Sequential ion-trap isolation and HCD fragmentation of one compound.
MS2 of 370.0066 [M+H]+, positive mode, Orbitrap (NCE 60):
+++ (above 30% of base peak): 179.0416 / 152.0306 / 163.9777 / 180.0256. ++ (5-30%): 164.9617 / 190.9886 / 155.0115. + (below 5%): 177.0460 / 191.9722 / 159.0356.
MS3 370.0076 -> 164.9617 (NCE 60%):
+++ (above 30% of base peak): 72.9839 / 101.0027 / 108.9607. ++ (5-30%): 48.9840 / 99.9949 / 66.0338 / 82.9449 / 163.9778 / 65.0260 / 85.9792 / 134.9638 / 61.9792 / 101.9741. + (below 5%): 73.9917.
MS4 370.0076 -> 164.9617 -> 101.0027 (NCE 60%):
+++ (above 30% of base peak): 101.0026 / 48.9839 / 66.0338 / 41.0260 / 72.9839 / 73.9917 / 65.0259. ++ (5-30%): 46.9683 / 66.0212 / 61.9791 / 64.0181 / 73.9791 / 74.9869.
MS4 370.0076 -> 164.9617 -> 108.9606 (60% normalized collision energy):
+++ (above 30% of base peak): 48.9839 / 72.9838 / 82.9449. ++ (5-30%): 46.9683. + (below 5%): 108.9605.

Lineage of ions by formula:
C14H8Cl2F2N5O+ -(C10H5F2N3)-> C4H3Cl2N2O+ -(CN2O)-> C3H3Cl2+
- What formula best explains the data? C14H7Cl2F2N5O
- Identify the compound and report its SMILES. O=c1c(Cl)c(Cl)cnn1-c1cc(Nc2c(F)cccc2F)ncn1
- Can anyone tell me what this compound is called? 4,5-dichloro-2-[6-(2,6-difluoroanilino)-4-pyrimidinyl]-3(2H)-pyridazinone
